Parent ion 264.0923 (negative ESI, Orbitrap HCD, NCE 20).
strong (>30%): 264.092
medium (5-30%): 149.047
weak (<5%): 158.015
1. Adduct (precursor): [M-H]-
2. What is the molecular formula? C11H15N5OS
3. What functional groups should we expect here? amide, pyrazole
4. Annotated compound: 1-methyl-N-[5-(2-methylpropyl)-1,3,4-thiadiazol-2-yl]-1H-pyrazole-5-carboxamide
5. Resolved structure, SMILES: CC(C)Cc1nnc(NC(=O)c2ccnn2C)s1
